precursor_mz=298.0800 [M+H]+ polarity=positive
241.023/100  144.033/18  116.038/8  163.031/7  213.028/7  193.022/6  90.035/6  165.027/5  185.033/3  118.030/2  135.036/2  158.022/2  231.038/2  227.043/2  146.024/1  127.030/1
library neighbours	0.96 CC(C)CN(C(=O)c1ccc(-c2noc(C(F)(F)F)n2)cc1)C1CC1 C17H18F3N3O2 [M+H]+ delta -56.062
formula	C13H10F3N3O2
groups	amide, benzene ring, trifluoromethyl
smiles	O=C(c1ccc(-c2noc(C(F)(F)F)n2)cc1)N1CCC1
instrument	Bruker timsTOF Pro 2
collision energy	40 eV
ccs	166.3
